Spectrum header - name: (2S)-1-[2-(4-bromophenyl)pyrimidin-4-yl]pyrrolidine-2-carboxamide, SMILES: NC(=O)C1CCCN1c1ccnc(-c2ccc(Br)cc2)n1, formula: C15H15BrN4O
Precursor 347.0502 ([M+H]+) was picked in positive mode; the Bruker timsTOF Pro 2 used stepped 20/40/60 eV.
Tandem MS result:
  155.0612 / 8
  233.9797 / 3
  247.9949 / 8
  273.9980 / 37
  275.0054 / 24
  302.0293 / 14
  303.0366 / 11
  347.0509 / 100
